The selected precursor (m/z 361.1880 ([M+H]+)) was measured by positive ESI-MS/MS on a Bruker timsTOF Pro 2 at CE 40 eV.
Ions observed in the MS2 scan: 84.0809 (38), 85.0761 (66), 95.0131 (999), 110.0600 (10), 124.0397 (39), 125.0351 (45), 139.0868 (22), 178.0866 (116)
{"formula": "C18H24N4O4", "smiles": "c1(CCC(=O)NC2CCN(C(=O)c3ccoc3)CC2)nc(CCC)no1"}
